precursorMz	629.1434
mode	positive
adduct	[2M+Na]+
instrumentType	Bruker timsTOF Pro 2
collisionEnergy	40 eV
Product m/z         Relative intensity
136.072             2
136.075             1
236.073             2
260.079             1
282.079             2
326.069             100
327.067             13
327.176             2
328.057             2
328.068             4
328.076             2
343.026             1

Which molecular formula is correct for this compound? C12H17NO6S. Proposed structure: COCC1(C(=O)O)CCCN1S(=O)(=O)c1ccc(C)o1.
